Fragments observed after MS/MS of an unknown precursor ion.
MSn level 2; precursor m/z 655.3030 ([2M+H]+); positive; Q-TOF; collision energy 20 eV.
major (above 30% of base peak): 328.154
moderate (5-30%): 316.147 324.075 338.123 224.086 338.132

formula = C19H21NO4
smiles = CCN(C(=O)c1ccc(OCC(=O)O)cc1)c1cc(C)cc(C)c1
